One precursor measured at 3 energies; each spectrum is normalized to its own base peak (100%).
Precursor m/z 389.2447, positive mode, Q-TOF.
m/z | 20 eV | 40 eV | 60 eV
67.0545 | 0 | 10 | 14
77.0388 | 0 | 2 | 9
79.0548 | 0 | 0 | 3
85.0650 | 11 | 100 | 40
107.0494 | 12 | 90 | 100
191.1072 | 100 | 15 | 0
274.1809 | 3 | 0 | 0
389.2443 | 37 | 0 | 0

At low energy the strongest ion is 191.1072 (C12H15O2+), but at high energy 107.0494 (C7H7O+) outgrows it.
Question: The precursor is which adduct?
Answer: [M+H]+
Question: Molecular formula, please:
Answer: C22H32N2O4
Question: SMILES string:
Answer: C1CCC(C(=O)N2CCOCC2)N(Cc2ccc(OCC3CCCO3)cc2)C1
Question: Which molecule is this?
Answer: 4-[1-({4-[(oxolan-2-yl)methoxy]phenyl}methyl)piperidine-2-carbonyl]morpholine
